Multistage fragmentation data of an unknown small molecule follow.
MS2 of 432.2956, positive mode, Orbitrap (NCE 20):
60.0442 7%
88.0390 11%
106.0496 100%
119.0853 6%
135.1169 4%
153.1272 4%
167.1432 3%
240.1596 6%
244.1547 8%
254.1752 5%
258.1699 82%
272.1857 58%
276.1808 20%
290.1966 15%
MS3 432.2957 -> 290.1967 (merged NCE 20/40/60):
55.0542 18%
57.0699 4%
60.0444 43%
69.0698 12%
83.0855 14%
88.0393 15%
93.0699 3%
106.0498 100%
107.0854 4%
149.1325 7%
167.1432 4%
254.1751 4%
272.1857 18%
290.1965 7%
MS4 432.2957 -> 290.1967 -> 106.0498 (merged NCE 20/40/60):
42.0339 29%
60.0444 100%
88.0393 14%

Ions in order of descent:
C22H42NO7+ -(C8H14O2)-> C14H28NO5+ -(C11H20O2)-> C3H8NO3+
ADDUCT: [M+H]+
FORMULA: C22H41NO7
SMILES: CCC(C)CCC(O)CC(=O)OC(CCCCC(C)C)CC(=O)NC(CO)C(=O)O
